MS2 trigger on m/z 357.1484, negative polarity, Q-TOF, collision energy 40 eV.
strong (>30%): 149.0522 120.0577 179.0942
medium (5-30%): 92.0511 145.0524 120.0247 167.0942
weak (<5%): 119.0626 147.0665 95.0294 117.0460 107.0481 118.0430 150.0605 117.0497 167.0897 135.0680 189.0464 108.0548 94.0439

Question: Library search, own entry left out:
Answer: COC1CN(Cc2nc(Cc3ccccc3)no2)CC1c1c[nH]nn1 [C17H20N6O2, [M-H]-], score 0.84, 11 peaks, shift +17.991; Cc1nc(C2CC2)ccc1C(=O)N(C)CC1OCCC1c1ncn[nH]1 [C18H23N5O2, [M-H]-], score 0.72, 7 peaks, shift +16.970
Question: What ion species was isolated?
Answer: [M-H]-
Question: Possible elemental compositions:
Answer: C14H28FO7P (0.0 ppm), C17H19FN6O2 (+0.9 ppm), C12H22F4N6S (-1.7 ppm), C20H26N2S2 (+5.4 ppm), C12H25F2N4O4P (-6.9 ppm); 73 CHNOPSFCl formulas within 10 ppm
Question: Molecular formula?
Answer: C17H19FN6O2
Question: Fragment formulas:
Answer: 179.0942 C8H11N4O-, 167.0942 C7H11N4O-, 149.0522 C8H6FN2-, 145.0524 C7H5N4-, 92.0511 C6H6N-
Question: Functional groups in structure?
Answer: methoxy, tertiary amine, benzene ring, pyrrolidine, aryl fluoride
Question: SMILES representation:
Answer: c1[nH]nnc1C1CN(Cc2nc(Cc3cccc(F)c3)no2)CC1OC
